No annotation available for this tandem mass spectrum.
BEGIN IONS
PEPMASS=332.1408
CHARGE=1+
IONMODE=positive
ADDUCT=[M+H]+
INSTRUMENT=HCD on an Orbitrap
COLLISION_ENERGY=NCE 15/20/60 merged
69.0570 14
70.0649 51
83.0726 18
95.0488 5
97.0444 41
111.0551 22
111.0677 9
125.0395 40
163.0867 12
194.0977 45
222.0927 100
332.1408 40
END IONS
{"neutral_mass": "331.1332", "precursor_ion": "C17H19FN3O3+", "fragments": "222.0927 C12H13FNO2+, 194.0977 C11H13FNO+, 70.0649 C4H8N+", "formula": "C17H18FN3O3", "smiles": "Cc1ccc(OC2CCN(C(=O)COc3ccccc3F)C2)nn1"}
